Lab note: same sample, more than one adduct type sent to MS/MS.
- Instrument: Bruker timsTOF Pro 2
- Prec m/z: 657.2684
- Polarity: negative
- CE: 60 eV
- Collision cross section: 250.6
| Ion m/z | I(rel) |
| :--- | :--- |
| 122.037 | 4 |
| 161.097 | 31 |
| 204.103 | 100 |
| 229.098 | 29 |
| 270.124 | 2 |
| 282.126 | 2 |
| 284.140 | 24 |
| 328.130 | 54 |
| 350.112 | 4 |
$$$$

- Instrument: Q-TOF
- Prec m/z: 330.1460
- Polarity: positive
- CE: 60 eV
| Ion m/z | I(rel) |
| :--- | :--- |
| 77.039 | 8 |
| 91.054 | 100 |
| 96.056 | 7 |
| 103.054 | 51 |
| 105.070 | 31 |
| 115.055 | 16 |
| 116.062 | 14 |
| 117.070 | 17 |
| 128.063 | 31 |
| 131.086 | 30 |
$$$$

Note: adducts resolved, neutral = 329.1378 from 657.2684 as [2M-H]-; 329.1387 from 330.1460 as [M+H]+.
1. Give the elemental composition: C17H19N3O4
2. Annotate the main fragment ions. from the [2M-H]- precursor, 328.130 C17H18N3O4-, 284.140 C16H18N3O2-, 204.103 C12H14NO2-, 161.097 C11H13O-, 122.037 C5H4N3O-
3. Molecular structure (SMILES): O=C(O)Cn1ccc(NC(=O)C2(c3ccccc3)CCOCC2)n1
